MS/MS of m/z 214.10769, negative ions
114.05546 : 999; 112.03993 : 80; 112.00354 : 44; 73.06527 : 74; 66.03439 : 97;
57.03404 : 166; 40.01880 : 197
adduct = [M-H]-
formula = C10H17NO4
fragments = 114.05546 C5H8NO2-, 112.03993 C5H6NO2-, 66.03439 C4H4N-, 57.03404 C3H5O-, 40.01880 C2H2N-
neutral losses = C5H8O2 (a Boc group, as isobutene + CO2) to 114.05546
class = Organic acids and derivatives > Carboxylic acids and derivatives > Amino acids, peptides, and analogues
groups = carboxylic acid; carbamate; pyrrolidine
name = N-Boc-D-proline
smiles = CC(C)(C)OC(=O)N1CCCC1C(=O)O
instrument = Orbitrap ID-X
collision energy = NCE 60%
